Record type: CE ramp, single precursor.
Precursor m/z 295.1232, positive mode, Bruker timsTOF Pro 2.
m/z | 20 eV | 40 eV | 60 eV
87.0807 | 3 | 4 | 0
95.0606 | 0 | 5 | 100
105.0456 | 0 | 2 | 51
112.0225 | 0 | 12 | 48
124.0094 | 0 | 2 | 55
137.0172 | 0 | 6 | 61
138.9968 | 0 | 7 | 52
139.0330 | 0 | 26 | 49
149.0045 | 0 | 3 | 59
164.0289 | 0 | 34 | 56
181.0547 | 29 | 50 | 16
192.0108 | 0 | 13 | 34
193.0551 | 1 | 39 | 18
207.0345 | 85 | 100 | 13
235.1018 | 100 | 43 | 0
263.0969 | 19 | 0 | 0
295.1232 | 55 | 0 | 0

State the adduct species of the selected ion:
[M+H]+
Best-fit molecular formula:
C13H18N4O2S
Structure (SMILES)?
CCCC(OC)C(=O)Nc1nc(-c2cnn(C)c2)cs1
